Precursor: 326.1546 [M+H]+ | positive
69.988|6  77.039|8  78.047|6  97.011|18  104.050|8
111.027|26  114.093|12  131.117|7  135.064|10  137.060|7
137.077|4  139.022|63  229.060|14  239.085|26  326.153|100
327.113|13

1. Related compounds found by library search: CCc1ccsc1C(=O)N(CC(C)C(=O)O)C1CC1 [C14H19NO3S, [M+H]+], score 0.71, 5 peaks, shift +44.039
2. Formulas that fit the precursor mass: C10H18F3N7O2 (-0.3 ppm), C15H20F5NO (+2.5 ppm), C15H23N3O3S (+4.0 ppm), C13H25FNO5P (+5.8 ppm), C16H24NO4P (+9.3 ppm); 36 CHNOPSFCl formulas within 10 ppm
3. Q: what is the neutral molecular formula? C15H23N3O3S
4. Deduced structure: CCc1ccsc1C(=O)NCC(=O)NCCN1CCOCC1
5. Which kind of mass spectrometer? Bruker timsTOF Pro 2
6. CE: stepped 20/40/60 eV
